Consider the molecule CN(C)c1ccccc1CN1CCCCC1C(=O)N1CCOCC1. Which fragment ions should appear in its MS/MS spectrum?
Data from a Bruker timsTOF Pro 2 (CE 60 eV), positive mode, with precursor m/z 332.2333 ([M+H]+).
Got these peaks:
Big peaks [30-100%] at m/z 91.0549 [C7H7+], 118.0656 [C8H8N+], 119.0731 [C8H9N+], 134.0970 [C9H12N+].
Small peaks [0-5%] at m/z 77.0394 [C6H5+], 93.0688 [C7H9+], 105.0705 [C8H9+], 115.0545 [C9H7+], 132.0810 [C9H10N+].
